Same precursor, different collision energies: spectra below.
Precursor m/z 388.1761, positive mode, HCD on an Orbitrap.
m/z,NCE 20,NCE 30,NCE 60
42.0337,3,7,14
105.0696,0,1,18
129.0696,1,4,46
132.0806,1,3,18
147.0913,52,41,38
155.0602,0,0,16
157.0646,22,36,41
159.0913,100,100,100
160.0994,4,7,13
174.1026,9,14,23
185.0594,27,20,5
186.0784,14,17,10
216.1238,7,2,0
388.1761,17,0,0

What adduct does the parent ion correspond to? [M+H]+. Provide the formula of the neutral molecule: C22H21N5O2. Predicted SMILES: Cc1ccc(-n2nnnc2CNC(=O)COc2ccc3ccccc3c2)cc1C.
